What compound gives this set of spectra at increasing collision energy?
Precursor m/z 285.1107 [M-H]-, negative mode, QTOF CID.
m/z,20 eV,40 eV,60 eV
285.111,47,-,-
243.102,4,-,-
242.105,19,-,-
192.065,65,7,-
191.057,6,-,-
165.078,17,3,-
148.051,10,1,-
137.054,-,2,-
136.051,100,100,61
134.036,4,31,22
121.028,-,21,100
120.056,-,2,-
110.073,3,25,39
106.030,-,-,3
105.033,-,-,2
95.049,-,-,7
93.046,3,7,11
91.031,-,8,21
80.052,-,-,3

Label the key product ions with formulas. 192.065 C8H8N4O2-; 165.078 C7H9N4O-; 148.051 C7H6N3O-; 136.051 C6H6N3O-; 134.036 C6H4N3O-; 110.073 C5H8N3-; 93.046 C5H5N2-; 91.031 C5H3N2-. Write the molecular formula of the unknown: C13H14N6O2. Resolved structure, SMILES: CCc1cc(NC(=O)Cn2nc3ccccn3c2=O)[nH]n1. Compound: N-(3-ethyl-1H-pyrazol-5-yl)-2-{3-oxo-2H,3H-[1,2,4]triazolo[4,3-a]pyridin-2-yl}acetamide.
